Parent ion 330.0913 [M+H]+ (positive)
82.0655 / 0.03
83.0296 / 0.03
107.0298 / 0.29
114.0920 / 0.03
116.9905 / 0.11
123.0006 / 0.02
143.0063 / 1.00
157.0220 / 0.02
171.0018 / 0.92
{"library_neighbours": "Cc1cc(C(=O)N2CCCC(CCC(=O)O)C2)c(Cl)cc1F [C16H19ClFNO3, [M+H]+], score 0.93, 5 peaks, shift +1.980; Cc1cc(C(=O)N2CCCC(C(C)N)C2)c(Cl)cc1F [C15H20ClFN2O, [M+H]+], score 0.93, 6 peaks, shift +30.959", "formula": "C15H17ClFNO4", "precursor_ion": "C15H18ClFNO4+", "name": "1-(3-chloro-2-fluoro-4-methylbenzoyl)-2-(methoxymethyl)pyrrolidine-2-carboxylic acid", "smiles": "c1cc(C)c(Cl)c(F)c1C(=O)N1CCCC1(COC)C(=O)O", "instrument": "Bruker timsTOF Pro 2", "collision_energy": "60 eV", "ccs": "169.3"}
